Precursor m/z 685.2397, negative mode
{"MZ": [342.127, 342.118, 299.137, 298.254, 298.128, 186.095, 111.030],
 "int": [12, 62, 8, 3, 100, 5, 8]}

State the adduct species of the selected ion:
[2M-H]-
Which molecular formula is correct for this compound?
C19H21NO3S
Predicted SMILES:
Cc1cc(C(=O)N2CCC(C(=O)O)(c3ccccc3)CC2)c(C)s1
Which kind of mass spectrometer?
Bruker timsTOF Pro 2
Which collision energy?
20/40/60 eV combined
Collision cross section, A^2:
273.3
